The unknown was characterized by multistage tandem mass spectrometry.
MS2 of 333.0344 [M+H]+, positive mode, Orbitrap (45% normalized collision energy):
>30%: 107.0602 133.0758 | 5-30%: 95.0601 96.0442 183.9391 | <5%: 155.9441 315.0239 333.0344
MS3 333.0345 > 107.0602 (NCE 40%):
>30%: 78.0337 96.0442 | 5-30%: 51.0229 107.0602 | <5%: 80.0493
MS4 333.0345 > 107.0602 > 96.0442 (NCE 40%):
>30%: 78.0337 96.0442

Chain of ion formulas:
C14H14BrN4O+ -(C8H7BrN2O)-> C6H7N2+
Question: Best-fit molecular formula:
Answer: C14H13BrN4O
Question: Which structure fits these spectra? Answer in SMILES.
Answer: C(=O)(NC1CN(c2ccccn2)C1)c1cncc(Br)c1
